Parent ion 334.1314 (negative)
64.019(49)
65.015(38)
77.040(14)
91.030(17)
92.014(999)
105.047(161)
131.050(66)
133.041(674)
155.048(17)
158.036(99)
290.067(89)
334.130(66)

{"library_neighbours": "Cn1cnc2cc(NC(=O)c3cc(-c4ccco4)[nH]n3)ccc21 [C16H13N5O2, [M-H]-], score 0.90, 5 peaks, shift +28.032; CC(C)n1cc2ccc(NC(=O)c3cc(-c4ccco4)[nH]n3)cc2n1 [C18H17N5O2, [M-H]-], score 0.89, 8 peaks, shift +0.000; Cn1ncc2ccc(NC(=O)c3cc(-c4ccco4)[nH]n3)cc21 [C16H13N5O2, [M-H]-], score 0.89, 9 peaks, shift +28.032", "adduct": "[M-H]-", "neutral_mass": "335.1382", "formula": "C18H17N5O2", "fragments": "290.067 C15H8N5O2-; 158.036 C8H4N3O-; 133.041 C7H5N2O-; 105.047 C6H5N2-; 65.015 C3HN2-", "smiles": "CC(C)n1ncc2cc(NC(=O)c3cc(-c4ccco4)[nH]n3)ccc21", "instrument": "Bruker timsTOF Pro 2", "collision_energy": "40 eV", "ccs": "191.2"}
